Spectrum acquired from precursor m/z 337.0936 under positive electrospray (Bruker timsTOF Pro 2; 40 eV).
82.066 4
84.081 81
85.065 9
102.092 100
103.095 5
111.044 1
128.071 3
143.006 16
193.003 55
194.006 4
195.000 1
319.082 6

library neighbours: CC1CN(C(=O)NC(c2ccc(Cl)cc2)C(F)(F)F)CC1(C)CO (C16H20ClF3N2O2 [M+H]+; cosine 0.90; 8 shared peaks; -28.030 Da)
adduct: [M+H]+
candidate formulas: C11H17ClF4N2O3 (-0.2 ppm), C14H16ClF3N2O2 (+3.2 ppm), C17H12F4N2O (-6.7 ppm), C19H16ClF3 (-8.7 ppm), C11H16F4O7 (+9.2 ppm); 93 CHNOPSFCl formulas within 10 ppm
formula: C14H16ClF3N2O2
fragments: 319.082 C14H15ClF3N2O+; 193.003 C8H5ClF3+; 128.071 C6H10NO2+; 102.092 C5H12NO+; 85.065 C5H9O+; 84.081 C5H10N+; 82.066 C5H8N+
neutral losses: H2O (water) to 319.082
rdbe: 6
groups: alcohol, urea, benzene ring, pyrrolidine, trifluoromethyl, aryl chloride
smiles: O=C(NC(c1ccc(Cl)cc1)C(F)(F)F)N1CCCC1CO
